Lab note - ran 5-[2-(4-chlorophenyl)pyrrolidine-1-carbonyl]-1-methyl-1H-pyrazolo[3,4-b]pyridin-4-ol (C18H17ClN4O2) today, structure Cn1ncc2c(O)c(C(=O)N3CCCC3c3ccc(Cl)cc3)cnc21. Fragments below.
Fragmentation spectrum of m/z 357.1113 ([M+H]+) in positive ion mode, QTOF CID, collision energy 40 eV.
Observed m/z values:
m/z 125.0157: 6% C7H6Cl+; 129.0707: 15% C10H9+; 130.0784: 26% C10H10+; 132.0569: 2%; 148.0511: 5% C7H6N3O+; 165.0472: 49% C10H10Cl+; 176.0462: 100% C8H6N3O2+; 182.0742: 2% C10H13ClN+.
Collision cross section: 182.0
